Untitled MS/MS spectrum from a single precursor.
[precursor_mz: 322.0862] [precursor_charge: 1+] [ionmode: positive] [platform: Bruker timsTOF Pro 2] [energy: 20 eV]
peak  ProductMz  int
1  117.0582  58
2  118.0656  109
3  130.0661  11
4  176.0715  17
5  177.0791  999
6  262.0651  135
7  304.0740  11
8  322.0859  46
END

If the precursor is [M+H]+, then M = 322.0862 - 1.0073 = 321.0789 Da.
Accurate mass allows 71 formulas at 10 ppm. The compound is C14H15N3O4S (+1.9 ppm, 9 rings plus double bonds).
Subformula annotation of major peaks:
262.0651 C12H12N3O2S+, loss of acetic acid (C2H4O2)
177.0791 C10H11NO2+, loss of C4H5N2O2S
118.0656 C8H8N+, loss of C6H8N2O4S
117.0582 C8H7N+, loss of C6H9N2O4S
Final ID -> Cn1ccc(S(=O)(=O)N2CC(CC(=O)O)c3ccccc32)n1 | C14H15N3O4S
